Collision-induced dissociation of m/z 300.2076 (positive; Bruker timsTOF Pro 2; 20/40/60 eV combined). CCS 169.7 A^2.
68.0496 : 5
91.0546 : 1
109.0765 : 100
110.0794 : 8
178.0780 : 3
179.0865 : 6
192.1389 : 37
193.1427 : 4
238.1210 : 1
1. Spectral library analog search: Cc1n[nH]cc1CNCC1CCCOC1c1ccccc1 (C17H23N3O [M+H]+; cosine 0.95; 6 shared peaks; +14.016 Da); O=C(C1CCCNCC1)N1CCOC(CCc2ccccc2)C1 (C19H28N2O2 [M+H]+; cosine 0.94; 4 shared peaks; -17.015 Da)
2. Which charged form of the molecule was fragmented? [M+H]+
3. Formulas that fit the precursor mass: C18H25N3O (+1.9 ppm), C8H26FN9S (-4.2 ppm), C17H30ClNO (-4.2 ppm), C12H27F2N3O3 (-5.8 ppm), C11H22FN9 (+7.0 ppm); 11 CHNOPSFCl formulas within 10 ppm
4. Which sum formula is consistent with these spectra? C18H25N3O
5. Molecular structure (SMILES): Cc1n[nH]c(C)c1CNCC1CCCOC1c1ccccc1
